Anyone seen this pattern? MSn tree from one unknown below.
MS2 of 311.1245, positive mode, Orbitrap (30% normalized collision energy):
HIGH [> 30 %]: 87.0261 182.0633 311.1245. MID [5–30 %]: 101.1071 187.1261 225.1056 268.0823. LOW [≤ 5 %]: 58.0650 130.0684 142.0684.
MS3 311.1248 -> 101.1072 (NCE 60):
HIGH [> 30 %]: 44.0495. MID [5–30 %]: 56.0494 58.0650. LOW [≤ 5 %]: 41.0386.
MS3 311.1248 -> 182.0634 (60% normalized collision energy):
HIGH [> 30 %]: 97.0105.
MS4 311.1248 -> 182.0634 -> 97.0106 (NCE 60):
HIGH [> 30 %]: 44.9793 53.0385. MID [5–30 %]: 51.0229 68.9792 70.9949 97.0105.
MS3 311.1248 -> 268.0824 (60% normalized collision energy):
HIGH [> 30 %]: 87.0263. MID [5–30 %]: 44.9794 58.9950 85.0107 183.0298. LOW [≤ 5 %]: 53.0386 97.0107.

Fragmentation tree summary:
C15H23N2OS2+ -(C10H10OS2)-> C5H13N2+
C15H23N2OS2+ -(C6H11NS)-> C9H12NOS+ -(C4H7NO)-> C5H5S+
C15H23N2OS2+ -(C2H5N)-> C13H18NOS2+
adduct: [M+H]+
formula: C15H22N2OS2
smiles: O=C(Cc1ccsc1)N1CCCN(C2CCSC2)CC1
